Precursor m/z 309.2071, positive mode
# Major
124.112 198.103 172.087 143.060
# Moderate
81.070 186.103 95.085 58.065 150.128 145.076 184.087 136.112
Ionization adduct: [M+H]+. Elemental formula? C19H24N4. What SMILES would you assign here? Cc1nnc(N2CC(N3CC4CCCC4C3)C2)c2ccccc12. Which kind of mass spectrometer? Orbitrap ID-X. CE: NCE 60.
